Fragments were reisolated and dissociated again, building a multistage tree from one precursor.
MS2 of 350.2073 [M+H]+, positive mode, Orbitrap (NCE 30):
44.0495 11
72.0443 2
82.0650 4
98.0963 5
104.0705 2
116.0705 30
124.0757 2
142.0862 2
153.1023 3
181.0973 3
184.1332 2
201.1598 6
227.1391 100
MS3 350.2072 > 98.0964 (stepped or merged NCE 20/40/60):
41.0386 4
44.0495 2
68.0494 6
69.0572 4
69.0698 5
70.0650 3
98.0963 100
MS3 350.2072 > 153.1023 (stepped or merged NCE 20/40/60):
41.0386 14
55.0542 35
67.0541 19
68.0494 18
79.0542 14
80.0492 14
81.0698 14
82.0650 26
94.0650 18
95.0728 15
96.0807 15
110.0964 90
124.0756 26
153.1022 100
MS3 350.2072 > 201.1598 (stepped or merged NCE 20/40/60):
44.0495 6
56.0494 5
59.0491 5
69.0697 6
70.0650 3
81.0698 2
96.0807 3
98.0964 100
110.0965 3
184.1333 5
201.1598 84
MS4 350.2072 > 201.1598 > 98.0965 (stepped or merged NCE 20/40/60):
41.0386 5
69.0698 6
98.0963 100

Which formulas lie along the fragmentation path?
C18H28N3O4+ -(C12H16N2O4)-> C6H12N+
C18H28N3O4+ -(C10H15NO3)-> C8H13N2O+
C18H28N3O4+ -(C8H7NO2)-> C10H21N2O2+ -(C4H9NO2)-> C6H12N+
1. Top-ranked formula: C18H27N3O4
2. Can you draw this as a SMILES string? CCOCC(=O)NCC1CCN(C(=O)Nc2ccccc2OC)CC1
